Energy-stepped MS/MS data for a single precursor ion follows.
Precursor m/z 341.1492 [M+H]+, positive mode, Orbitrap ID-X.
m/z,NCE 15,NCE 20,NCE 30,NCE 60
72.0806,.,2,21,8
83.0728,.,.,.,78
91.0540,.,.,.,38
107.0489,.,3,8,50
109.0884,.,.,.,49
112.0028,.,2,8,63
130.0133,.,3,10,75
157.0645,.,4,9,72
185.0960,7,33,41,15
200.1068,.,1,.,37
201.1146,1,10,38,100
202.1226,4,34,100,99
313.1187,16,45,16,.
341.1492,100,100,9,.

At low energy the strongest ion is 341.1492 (C19H21N2O4+), but at high energy 201.1146 (C13H15NO+) outgrows it.
{"fragments": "313.1187 C17H17N2O4+, 202.1226 C13H16NO+, 201.1146 C13H15NO+, 200.1068 C13H14NO+, 185.0960 C13H13O+, 157.0645 C11H9O+, 112.0028 C4H2NO3+, 109.0884 C7H11N+", "formula": "C19H20N2O4", "smiles": "CCOc1nc(C(=O)N2CCCC3(C=Cc4ccccc4O3)C2)co1"}
